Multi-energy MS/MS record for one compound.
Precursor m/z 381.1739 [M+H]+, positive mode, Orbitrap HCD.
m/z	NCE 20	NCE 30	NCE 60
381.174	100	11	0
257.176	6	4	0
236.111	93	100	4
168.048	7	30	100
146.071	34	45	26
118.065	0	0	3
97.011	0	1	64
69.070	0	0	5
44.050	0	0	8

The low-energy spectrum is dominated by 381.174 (C21H25N4OS+), the high-energy spectrum by 168.048 (C8H10NOS+).
Formula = C21H24N4OS
Smiles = O=C(Cc1cccs1)N(CCn1ccc(-c2ccncc2)n1)C1CCCC1
